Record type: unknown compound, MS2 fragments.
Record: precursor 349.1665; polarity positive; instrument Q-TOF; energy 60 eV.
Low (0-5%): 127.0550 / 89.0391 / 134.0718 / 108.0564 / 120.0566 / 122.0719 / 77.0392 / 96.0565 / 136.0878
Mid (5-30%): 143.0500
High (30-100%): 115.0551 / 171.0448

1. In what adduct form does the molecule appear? [M+H]+
2. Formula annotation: C20H20N4O2
3. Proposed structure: O=C(c1occc1-c1ccccc1)N1CCCN(c2cccnn2)CC1
